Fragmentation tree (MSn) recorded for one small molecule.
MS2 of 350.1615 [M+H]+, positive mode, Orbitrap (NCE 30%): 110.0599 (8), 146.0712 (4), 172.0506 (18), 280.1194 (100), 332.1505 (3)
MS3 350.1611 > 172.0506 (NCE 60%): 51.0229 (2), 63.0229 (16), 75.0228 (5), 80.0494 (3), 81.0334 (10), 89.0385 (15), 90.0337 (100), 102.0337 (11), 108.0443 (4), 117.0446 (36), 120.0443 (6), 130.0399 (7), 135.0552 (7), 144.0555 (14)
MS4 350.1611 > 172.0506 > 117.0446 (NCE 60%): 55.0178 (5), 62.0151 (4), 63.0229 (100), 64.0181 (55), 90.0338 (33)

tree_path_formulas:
C19H20N5O2+ -(C10H14N2O)-> C9H6N3O+ -(C2HNO)-> C7H5N2+
FORMULA	C19H19N5O2
SMILES	O=C(Nc1cccc(NC(=O)C(C)C)c1)c1cccc(-c2ncn[nH]2)c1
